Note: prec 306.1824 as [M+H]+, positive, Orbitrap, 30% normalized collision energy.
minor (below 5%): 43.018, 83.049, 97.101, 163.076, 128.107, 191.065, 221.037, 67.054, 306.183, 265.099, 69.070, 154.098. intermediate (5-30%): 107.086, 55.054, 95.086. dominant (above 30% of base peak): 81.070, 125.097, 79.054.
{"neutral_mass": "305.1739", "candidate_formulas": "C14H28NO4P (-1.5 ppm), C9H23N9OS (+1.6 ppm), C16H23N3O3 (+3.9 ppm), C14H20FN7 (-4.3 ppm); 7 CHNOPSFCl formulas within 5 ppm", "formula": "C16H23N3O3", "smiles": "C=CCC1(C(=O)N2CCC(c3nc(C)no3)C2)CCOCC1"}
